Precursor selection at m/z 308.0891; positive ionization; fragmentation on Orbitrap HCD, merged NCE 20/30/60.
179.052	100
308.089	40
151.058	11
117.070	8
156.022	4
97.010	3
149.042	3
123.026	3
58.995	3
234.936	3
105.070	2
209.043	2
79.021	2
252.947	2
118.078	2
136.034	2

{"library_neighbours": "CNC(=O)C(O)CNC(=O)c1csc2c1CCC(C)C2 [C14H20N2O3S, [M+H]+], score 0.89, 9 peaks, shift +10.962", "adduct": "[M+H]+", "neutral_mass": "307.0813", "formula": "C14H17N3OS2", "name": "N-(5-ethyl-1,3,4-thiadiazol-2-yl)-6-methyl-4,5,6,7-tetrahydro-1-benzothiophene-3-carboxamide", "smiles": "CCc1nnc(NC(=O)c2csc3c2CCC(C)C3)s1"}
